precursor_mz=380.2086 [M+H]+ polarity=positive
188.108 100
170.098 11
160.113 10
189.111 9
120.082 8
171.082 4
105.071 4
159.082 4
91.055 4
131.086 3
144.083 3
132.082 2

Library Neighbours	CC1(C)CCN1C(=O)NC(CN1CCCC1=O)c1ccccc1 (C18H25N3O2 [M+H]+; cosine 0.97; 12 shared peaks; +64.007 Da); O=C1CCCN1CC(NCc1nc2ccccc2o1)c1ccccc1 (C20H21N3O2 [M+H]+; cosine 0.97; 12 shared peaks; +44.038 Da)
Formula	C21H25N5O2
Rdbe	12
Groups	lactam; secondary amine; benzene ring; pyrazole
Smiles	Cc1c(-c2cc(CNC(CN3CCCC3=O)c3ccccc3)on2)cnn1C
Instrument	Bruker timsTOF Pro 2
Collision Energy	40 eV
Ccs	196.6
